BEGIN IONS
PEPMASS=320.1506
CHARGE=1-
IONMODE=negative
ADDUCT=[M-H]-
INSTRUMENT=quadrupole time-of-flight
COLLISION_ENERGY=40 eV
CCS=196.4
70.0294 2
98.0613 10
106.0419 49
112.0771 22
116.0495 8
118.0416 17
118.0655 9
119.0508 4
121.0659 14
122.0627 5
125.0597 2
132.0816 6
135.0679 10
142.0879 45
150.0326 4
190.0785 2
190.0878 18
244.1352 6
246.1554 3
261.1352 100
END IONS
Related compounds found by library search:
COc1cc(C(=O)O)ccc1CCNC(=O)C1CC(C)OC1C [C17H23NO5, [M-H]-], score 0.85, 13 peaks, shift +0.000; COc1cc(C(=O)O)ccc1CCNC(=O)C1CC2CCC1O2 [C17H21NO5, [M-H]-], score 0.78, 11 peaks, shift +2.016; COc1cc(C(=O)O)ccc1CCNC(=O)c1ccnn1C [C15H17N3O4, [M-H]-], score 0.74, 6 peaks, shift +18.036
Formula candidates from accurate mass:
C17H23NO5 (+0.8 ppm), C10H23N7O3S (-1.3 ppm), C21H23NS (+8.6 ppm), C14H27NO5S (-9.7 ppm); 28 CHNOPSFCl formulas within 10 ppm
Formula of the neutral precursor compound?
C17H23NO5
Give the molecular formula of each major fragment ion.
261.1352 C15H19NO3-, 190.0878 C11H12NO2-, 142.0879 C7H12NO2-, 112.0771 C6H10NO-, 106.0419 C7H6O-
Output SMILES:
COc1cc(C(=O)O)ccc1CCNC(=O)C1CCOC(C)C1
